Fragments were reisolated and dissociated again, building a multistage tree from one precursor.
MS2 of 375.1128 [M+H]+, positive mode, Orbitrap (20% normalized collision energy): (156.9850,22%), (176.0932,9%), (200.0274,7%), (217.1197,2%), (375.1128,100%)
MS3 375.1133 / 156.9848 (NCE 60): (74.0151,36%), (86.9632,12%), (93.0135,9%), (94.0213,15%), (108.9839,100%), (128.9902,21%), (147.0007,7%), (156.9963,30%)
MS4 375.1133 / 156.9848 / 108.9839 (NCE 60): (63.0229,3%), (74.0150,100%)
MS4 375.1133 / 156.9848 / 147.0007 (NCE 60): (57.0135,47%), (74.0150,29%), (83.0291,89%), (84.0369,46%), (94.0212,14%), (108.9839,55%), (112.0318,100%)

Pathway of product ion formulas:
C17H17ClFN6O+, minus C10H14N6 gives C7H3ClFO+, minus CHFO gives C6H2Cl+
1. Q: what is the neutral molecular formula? C17H16ClFN6O
2. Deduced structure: Cn1cnc2c(N3CCN(C(=O)c4ccc(Cl)cc4F)CC3)ncnc21
